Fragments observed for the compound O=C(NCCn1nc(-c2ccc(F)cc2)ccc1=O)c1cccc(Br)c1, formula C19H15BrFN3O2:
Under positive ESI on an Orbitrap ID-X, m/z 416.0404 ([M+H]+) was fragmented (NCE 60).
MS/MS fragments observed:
Abundant (30-100%): 182.9438; 225.9862
Less abundant (5-30%): 172.9594; 217.0771
Low abundance (0-5%): 189.0821; 191.0612
